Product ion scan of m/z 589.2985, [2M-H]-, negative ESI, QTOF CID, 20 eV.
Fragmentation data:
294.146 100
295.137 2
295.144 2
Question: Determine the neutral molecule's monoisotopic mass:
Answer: 295.1532
Question: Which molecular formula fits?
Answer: C14H21N3O4
Question: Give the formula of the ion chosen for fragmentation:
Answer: C28H41N6O8-
